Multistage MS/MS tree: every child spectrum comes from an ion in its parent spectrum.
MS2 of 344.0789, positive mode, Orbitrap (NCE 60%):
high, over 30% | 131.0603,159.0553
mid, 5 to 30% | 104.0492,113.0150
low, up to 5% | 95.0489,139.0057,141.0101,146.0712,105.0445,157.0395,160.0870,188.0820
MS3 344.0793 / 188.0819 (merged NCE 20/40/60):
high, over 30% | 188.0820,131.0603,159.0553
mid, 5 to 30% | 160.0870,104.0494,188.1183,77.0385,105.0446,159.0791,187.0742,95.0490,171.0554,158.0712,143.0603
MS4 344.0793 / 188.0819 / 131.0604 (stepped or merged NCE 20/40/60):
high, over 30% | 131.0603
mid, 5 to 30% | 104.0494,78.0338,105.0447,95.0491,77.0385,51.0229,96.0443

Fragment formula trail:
C17H15ClN3O3+, minus C7H5ClO2 gives C10H10N3O+, minus C2H3NO gives C8H7N2+
Which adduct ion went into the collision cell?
[M+H]+
Formula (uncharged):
C17H14ClN3O3
Structure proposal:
O=C(COc1ccc(Cl)cc1)NCc1nccnc1-c1ccoc1
